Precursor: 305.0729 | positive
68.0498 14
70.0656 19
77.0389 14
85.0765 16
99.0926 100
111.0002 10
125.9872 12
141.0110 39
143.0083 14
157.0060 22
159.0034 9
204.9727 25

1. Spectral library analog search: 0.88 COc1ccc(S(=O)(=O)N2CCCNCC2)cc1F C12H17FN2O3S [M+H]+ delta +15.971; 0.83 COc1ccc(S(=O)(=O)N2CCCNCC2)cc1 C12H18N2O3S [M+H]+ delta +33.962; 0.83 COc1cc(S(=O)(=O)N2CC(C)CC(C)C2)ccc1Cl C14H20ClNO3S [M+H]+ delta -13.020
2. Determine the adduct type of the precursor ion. [M+H]+
3. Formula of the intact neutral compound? C12H17ClN2O3S
4. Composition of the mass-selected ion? C12H18ClN2O3S+
5. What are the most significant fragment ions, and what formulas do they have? 204.9727 C7H6ClO3S+, 125.9872 C6H3ClO+, 111.0002 C6H4Cl+, 99.0926 C5H11N2+, 85.0765 C4H9N2+, 77.0389 C6H5+, 70.0656 C4H8N+, 68.0498 C4H6N+
6. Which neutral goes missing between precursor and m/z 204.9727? C5H12N2
7. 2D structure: COc1ccc(S(=O)(=O)N2CCCNCC2)cc1Cl
8. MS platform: Bruker timsTOF Pro 2
9. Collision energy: 40 eV
10. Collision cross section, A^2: 170.0
